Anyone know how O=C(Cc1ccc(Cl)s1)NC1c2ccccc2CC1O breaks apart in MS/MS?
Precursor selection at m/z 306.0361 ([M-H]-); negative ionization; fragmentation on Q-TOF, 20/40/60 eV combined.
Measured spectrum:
270.0576 | 100 [C15H12NO2S-] / 94.9938 | 34 [C5H3S-] / 122.9897 | 9 [C6H3OS-] / 234.0520 | 3 / 224.0547 | 3
Collision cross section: 191.3
